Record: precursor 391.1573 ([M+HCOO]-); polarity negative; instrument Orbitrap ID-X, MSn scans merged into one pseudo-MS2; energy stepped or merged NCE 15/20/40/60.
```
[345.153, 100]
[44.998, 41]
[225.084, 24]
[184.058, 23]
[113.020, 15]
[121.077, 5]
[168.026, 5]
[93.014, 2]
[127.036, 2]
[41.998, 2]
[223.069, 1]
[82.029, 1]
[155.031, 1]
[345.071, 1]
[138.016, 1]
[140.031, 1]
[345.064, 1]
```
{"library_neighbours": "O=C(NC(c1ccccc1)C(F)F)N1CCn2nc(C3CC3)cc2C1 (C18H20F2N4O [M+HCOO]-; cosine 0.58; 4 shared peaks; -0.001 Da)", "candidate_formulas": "C12H22N6O6 (-2.8 ppm), C11H28FN4O3PS (-3.7 ppm), C18H20F2N4O (-4.1 ppm); 31 CHNOPSFCl formulas within 5 ppm", "formula": "C18H20F2N4O", "precursor_ion": "C19H21F2N4O3-", "smiles": "O=C(CN1CCn2nc(C3CC3)cc2C1)NCc1cc(F)cc(F)c1"}
